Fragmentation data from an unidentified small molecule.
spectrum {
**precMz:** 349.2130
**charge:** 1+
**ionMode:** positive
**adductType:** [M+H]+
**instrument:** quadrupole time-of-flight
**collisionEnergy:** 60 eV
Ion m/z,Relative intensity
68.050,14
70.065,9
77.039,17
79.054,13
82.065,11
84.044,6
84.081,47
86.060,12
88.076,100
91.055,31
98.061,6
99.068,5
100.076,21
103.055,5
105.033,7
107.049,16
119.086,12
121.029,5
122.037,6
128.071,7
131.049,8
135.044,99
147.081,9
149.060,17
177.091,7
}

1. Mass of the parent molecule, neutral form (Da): 348.2049
2. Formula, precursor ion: C19H29N2O4+
3. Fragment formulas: 135.044 C8H7O2+, 100.076 C5H10NO+, 91.055 C7H7+, 88.076 C4H10NO+, 84.081 C5H10N+
4. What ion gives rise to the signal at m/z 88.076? C4H10NO+
5. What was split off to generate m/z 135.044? C11H22N2O2
6. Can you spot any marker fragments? 100.076 = methylene-morpholinium; 91.055 = benzyl/tropylium; 77.039 = phenyl
7. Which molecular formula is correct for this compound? C19H28N2O4
8. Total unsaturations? 7
9. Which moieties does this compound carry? amide, tertiary amine, benzene ring, morpholine
10. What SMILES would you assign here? CN(C)CC1CN(C(=O)COc2cccc3c2OC(C)(C)C3)CCO1
